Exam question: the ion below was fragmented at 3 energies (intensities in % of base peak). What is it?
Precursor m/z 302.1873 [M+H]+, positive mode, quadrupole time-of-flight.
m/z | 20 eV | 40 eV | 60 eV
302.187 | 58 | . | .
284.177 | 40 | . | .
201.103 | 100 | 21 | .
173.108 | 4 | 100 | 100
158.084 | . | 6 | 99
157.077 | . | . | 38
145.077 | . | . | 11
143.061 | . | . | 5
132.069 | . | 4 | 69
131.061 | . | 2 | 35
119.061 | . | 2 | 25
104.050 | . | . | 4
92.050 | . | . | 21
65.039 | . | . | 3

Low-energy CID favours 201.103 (C12H13N2O+), whereas high-energy CID favours 173.108 (C11H13N2+).
Fragments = 284.177 C17H22N3O+, 201.103 C12H13N2O+, 173.108 C11H13N2+, 158.084 C10H10N2+, 157.077 C10H9N2+, 132.069 C8H8N2+, 131.061 C8H7N2+, 119.061 C7H7N2+
Formula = C17H23N3O2
Smiles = CC(C)(Cc1nc2ccccc2[nH]1)C(=O)NCC(O)C1CC1
